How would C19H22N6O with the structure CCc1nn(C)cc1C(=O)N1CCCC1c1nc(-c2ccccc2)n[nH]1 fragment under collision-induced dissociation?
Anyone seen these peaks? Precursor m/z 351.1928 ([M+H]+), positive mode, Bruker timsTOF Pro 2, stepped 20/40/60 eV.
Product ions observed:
mass:
109.077 137.072 198.103 241.109 351.194
Abundance:
6 100 2 8 14
label:
[C6H9N2+] [C7H9N2O+] [C12H12N3+] [C13H13N4O+] [C19H23N6O+]
Ion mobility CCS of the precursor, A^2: 187.5
